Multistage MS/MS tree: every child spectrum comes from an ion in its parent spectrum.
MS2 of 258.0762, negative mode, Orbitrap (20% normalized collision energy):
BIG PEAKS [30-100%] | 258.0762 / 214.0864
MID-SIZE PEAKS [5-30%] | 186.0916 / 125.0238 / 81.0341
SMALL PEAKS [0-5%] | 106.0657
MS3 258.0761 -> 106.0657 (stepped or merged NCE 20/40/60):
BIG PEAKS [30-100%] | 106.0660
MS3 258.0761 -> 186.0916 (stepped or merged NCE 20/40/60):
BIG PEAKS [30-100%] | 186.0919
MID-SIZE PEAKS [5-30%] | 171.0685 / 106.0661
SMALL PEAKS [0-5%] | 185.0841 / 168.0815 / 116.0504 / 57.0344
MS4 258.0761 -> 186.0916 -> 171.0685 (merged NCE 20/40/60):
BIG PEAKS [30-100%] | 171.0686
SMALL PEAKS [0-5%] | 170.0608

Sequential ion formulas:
C14H12NO4- -(C7H4O4)-> C7H8N-
C14H12NO4- -(C2O3)-> C12H12NO- -(CH3)-> C11H9NO-
What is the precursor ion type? [M-H]-
Candidate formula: C14H13NO4
In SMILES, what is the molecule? Cc1cccc(C(=O)O)c1NC(=O)c1ccoc1C
Library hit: 3-methyl-2-(2-methylfuran-3-amido)benzoic acid
